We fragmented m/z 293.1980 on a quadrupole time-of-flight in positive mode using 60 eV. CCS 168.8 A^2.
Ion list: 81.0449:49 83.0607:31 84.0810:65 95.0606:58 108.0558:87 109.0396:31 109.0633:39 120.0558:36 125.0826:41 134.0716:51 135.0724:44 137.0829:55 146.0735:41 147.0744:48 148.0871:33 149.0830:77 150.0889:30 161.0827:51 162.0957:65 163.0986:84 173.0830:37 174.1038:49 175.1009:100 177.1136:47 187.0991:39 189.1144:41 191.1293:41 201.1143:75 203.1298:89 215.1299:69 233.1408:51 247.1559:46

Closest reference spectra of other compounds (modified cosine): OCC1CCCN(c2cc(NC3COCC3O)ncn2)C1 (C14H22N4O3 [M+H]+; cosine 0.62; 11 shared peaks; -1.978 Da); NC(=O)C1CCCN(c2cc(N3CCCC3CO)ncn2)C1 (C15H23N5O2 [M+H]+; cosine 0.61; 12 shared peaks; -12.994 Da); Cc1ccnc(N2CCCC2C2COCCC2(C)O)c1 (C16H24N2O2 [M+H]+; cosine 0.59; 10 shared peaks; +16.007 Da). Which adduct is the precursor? [M+H]+. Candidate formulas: C12H25FN4O3 (-1.2 ppm), C15H24N4O2 (+2.7 ppm), C14H29ClN2O2 (-3.5 ppm), C12H28N4O2S (-8.8 ppm); 11 CHNOPSFCl formulas within 10 ppm. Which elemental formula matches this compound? C15H24N4O2. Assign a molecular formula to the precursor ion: C15H25N4O2+. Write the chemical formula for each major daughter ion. 203.1298 C11H15N4+; 201.1143 C11H13N4+; 163.0986 C8H11N4+; 149.0830 C7H9N4+; 108.0558 C5H6N3+. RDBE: 6. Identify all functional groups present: alcohol; pyrrolidine; pyrimidine. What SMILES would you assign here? Cc1cnc(N2CCCC2CO)nc1N1CCCC1CO.
